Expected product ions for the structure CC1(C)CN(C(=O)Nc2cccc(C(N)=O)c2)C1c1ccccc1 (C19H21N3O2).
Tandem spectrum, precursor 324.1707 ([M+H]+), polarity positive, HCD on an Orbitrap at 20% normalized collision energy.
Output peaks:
# High [> 30 %]
163.0503 [C8H7N2O2+], 192.0769 [C9H10N3O2+]
# Mid [5–30 %]
175.0504 [C9H7N2O2+], 307.1445 [C19H19N2O2+], 58.0651, 105.0698
# Low [≤ 5 %]
149.0709 [C8H9N2O+], 324.1722 [C19H22N3O2+]
